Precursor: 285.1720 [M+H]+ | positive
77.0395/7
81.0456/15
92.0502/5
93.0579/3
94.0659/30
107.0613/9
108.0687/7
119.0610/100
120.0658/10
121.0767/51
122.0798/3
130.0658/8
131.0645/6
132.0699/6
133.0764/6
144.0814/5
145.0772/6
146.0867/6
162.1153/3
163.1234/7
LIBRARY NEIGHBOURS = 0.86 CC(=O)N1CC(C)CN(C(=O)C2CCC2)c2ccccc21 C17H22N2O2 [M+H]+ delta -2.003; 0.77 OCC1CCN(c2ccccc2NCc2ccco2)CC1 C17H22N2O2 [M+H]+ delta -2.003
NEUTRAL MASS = 284.1637
FORMULA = C16H20N4O
FRAGMENTS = 121.0767 C7H9N2+, 119.0610 C7H7N2+, 94.0659 C6H8N+
SMILES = CC(=O)N1CC(C)CN(Cc2cc[nH]n2)c2ccccc21
INSTRUMENT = Bruker timsTOF Pro 2
COLLISION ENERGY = 60 eV
CCS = 163.5
